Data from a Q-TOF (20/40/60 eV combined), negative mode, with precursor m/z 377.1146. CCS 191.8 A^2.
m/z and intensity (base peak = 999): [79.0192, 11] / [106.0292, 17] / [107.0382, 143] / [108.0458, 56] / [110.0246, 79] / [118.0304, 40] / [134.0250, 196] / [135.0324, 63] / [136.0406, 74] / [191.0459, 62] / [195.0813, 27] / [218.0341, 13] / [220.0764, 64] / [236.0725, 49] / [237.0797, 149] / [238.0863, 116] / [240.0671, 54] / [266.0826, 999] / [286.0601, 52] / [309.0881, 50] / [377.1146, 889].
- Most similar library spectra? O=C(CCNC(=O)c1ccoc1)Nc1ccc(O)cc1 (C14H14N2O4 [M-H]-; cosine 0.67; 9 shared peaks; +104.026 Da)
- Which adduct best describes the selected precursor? [M-H]-
- Which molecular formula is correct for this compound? C21H18N2O5
- For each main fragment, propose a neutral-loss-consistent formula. 266.0826 C16H12NO3-; 134.0250 C7H4NO2-; 107.0382 C6H5NO-
- Which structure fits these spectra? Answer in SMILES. c12ccc(NC(=O)C(Cc3ccccc3)NC(=O)c3ccco3)cc1OCO2
